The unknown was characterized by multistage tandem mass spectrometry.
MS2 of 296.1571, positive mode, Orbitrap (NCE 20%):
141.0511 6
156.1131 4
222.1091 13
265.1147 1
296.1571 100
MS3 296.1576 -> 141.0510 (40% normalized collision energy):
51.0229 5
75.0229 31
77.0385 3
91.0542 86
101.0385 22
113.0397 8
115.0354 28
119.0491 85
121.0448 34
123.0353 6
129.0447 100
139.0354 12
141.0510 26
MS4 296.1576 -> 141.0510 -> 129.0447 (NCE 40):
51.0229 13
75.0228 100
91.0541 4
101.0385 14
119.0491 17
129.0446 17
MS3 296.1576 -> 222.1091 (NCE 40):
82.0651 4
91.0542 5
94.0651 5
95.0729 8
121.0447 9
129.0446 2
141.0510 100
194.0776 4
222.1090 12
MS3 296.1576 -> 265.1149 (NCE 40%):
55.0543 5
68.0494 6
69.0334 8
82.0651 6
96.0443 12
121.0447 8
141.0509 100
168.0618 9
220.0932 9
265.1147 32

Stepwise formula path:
C15H20F2N3O+ -(C7H13N3O)-> C8H7F2+
C15H20F2N3O+ -(C2H6N2O)-> C13H14F2N+
C15H20F2N3O+ -(CH5N)-> C14H15F2N2O+
1. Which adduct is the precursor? [M+H]+
2. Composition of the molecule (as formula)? C15H19F2N3O
3. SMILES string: CN1C(=O)NC2CN(CCc3ccc(F)c(F)c3)CCC21
